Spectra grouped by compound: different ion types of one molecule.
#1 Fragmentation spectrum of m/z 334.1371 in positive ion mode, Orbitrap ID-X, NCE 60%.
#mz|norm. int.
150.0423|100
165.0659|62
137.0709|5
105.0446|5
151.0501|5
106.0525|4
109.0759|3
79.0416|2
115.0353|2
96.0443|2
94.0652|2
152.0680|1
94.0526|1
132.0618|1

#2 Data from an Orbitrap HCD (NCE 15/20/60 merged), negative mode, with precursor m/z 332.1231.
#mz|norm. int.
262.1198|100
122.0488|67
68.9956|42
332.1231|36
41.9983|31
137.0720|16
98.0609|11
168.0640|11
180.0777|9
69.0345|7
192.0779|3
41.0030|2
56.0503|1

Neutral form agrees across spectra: 333.1298 from 334.1371 as [M+H]+, 333.1304 from 332.1231 as [M-H]-.
1. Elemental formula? C14H18F3N3O3
2. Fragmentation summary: from the [M+H]+ precursor, 165.0659 C8H9N2O2+, 151.0501 C7H7N2O2+, 150.0423 C7H6N2O2+, 137.0709 C7H9N2O+, 105.0446 C6H5N2+
3. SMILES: c1(NC(=O)N2CCC(O)(C(F)(F)F)CC2)cc(C)cnc1OC
4. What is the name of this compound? 4-hydroxy-N-(2-methoxy-5-methylpyridin-3-yl)-4-(trifluoromethyl)piperidine-1-carboxamide
